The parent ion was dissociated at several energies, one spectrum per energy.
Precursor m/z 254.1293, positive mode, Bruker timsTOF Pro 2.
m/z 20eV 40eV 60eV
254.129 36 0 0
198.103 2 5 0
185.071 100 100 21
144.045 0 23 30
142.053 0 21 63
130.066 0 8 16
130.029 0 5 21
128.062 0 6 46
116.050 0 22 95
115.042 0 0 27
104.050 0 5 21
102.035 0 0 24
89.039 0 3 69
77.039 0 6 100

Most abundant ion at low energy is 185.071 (C11H9N2O+); at high energy it is 77.039 (C6H5+).
Anyone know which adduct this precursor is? [M+H]+. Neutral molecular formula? C15H15N3O. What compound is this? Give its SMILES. C#CCN(C)C(=O)c1cn(C)nc1-c1ccccc1. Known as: N,1-dimethyl-3-phenyl-N-(prop-2-yn-1-yl)-1H-pyrazole-4-carboxamide.
